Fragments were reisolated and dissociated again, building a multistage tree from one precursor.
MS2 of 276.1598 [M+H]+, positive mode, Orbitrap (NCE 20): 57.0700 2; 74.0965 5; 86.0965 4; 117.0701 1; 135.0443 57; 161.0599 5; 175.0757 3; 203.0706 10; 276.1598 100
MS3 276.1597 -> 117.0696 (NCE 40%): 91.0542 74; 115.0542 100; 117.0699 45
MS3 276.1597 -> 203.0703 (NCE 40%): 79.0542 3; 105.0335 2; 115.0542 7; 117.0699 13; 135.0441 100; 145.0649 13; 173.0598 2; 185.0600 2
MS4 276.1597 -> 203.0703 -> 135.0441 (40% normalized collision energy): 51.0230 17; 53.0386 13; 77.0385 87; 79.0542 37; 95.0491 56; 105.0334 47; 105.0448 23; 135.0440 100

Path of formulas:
C16H22NO3+ -(C7H13NO3)-> C9H9+
C16H22NO3+ -(C4H11N)-> C12H11O3+ -(C4H4O)-> C8H7O2+
What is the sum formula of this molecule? C16H21NO3. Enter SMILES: O=C(CCC=Cc1ccc2c(c1)OCO2)NCC(C)C.
